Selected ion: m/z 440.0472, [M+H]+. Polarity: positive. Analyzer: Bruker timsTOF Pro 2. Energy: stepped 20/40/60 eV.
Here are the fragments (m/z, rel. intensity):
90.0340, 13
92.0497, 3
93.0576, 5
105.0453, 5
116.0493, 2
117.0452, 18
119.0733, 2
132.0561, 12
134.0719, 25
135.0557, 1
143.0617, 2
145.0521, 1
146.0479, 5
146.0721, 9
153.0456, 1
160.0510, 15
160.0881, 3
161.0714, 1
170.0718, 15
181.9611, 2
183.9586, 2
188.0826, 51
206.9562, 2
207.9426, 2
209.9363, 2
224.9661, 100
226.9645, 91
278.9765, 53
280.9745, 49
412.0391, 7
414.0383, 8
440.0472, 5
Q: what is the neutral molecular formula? C18H14BrN7O2
In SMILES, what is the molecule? O=C(CCn1cnc2ccc(Br)cc2c1=O)Nc1cccc(-n2cnnn2)c1
